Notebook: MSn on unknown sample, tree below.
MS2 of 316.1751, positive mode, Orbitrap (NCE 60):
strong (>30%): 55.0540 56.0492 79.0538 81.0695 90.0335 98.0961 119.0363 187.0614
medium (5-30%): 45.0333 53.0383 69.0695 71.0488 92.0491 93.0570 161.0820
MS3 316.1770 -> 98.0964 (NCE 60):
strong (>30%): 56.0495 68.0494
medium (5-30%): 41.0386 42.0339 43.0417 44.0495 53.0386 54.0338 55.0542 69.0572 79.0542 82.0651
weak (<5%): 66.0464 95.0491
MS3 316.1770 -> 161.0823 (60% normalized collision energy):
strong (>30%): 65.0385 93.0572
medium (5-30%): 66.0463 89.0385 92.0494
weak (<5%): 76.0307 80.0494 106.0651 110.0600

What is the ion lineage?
C16H22N5O2+ -(C10H10N4O2)-> C6H12N+
C16H22N5O2+ -(C8H13NO2)-> C8H9N4+
Q: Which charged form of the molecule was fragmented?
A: [M+H]+
Q: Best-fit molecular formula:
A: C16H21N5O2
Q: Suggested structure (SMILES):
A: N(CC1(CCOC)CC1)C(=O)Nc1cccc(-n2ccnn2)c1
